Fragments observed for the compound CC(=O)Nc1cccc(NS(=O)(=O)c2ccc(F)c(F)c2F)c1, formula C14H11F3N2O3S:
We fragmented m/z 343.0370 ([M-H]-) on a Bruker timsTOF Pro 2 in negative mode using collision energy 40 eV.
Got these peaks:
107.0614 20 C6H7N2-
131.0113 24 C6H2F3-
147.0063 17
148.0645 29 C8H8N2O-
149.0721 42 C8H9N2O-
197.0522 12
216.0504 100
217.0582 93
239.0624 8
243.0378 11
259.0688 31
261.0139 29 C12H6FN2O2S-
280.0123 23 C12H6F2N2O2S-
281.0193 54 C12H7F2N2O2S-
323.0298 34 C14H9F2N2O3S-
343.0365 8 C14H10F3N2O3S-
Ion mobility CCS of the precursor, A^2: 169.6
